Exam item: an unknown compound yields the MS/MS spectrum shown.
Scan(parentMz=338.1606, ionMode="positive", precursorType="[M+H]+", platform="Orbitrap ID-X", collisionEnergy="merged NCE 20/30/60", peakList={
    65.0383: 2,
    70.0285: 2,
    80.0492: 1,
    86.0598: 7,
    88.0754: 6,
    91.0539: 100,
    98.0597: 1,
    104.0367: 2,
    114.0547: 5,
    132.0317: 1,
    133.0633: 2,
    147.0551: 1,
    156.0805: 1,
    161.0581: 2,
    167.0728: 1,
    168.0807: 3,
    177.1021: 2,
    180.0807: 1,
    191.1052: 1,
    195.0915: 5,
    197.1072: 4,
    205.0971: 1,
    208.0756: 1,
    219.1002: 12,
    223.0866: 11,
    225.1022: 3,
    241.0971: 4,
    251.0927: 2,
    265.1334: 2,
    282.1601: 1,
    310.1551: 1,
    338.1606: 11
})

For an [M+H]+ ion, the uncharged species has mass 338.1606 - 1.0073 = 337.1533 Da.
19 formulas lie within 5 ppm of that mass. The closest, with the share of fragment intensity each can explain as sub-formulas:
C13H20ClN9 +0.9 ppm, 71%
C18H19N5O2 -1.6 ppm, 100%
C9H21FN9O2P -2.0 ppm, 99%
C13H19F4N5O +2.2 ppm, 72%
C10H21ClFN9O -2.5 ppm, 92%
Equal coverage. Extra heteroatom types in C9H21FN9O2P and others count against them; C18H19N5O2 stands (-1.6 ppm, RDBE 12).
Subformula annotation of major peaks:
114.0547 C5H8NO2+, loss of C13H12N4
91.0539 C7H7+, loss of C11H13N5O2; benzyl/tropylium
88.0754 C4H10NO+, loss of C14H10N4O
86.0598 C4H8NO+, loss of C14H12N4O
Fragmentation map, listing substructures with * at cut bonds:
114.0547 *C(=O)N1CCOCC1
91.0539 *Cc1ccccc1
88.0754 *N1CCOCC1
86.0598 *N1CCOCC1
What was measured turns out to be O=C(c1nnn(Cc2ccccc2)c1-n1cccc1)N1CCOCC1, i.e. C18H19N5O2.
